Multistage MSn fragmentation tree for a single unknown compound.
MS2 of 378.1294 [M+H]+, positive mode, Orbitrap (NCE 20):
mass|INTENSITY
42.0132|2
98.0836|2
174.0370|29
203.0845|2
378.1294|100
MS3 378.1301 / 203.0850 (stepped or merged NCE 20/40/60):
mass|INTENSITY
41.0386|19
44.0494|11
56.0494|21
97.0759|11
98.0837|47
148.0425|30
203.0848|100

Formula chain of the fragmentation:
C18H24N3O2S2+, minus C10H9NS gives C8H15N2O2S+
{"formula": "C18H23N3O2S2", "smiles": "O=S(=O)(C1CC1)N1CCCN(Cc2csc(-c3ccccc3)n2)CC1", "name": "1-(cyclopropanesulfonyl)-4-[(2-phenyl-1,3-thiazol-4-yl)methyl]-1,4-diazepane"}
